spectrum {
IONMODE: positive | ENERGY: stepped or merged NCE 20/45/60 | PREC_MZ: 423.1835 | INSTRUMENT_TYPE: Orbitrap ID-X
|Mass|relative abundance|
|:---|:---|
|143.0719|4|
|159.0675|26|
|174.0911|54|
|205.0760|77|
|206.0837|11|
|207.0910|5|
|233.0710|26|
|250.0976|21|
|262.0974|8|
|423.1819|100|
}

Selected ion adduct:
[M+H]+
Give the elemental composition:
C23H26N4O2S
2D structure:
S(=O)(=O)(CCc1ccccc1)N1CCN(c2ccc(-c3ccccc3C)nn2)CC1
